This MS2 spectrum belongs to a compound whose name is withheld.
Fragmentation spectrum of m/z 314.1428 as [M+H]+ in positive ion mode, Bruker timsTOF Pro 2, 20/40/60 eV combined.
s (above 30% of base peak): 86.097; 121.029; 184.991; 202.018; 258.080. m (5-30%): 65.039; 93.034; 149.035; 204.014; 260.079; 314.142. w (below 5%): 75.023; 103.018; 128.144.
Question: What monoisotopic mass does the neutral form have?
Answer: 313.1348
Question: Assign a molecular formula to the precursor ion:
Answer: C15H24NO4S+
Question: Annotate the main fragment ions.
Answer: 258.080 C11H16NO4S+, 202.018 C7H8NO4S+, 184.991 C7H5O4S+, 121.029 C7H5O2+, 86.097 C5H12N+
Question: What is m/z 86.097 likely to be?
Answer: C5H12N+
Question: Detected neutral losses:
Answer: C4H8 (butene) to 258.080
Question: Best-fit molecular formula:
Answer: C15H23NO4S
Question: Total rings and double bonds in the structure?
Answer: 5
Question: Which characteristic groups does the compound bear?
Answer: carboxylic acid, sulfonamide, benzene ring
Question: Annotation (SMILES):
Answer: CC(C)CN(CC(C)C)S(=O)(=O)c1ccc(C(=O)O)cc1
